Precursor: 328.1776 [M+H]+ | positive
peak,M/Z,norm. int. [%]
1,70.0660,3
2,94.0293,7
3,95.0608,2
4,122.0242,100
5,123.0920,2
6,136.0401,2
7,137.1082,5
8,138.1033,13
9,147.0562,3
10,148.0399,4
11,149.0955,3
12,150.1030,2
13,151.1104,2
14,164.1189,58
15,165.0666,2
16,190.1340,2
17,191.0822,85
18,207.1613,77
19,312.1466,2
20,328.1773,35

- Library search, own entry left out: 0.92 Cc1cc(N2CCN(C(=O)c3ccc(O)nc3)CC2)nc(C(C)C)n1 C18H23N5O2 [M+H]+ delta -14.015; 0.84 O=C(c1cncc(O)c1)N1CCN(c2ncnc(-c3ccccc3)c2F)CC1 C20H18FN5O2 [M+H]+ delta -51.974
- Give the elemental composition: C17H21N5O2
- Determine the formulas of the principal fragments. 207.1613 C11H19N4+, 191.0822 C10H11N2O2+, 164.1189 C9H14N3+, 138.1033 C7H12N3+, 122.0242 C6H4NO2+
- Elucidated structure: CC(C)c1nccc(N2CCN(C(=O)c3ccc(=O)[nH]c3)CC2)n1
- Which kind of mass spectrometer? Bruker timsTOF Pro 2
- Which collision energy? 40 eV
- CCS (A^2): 183.6
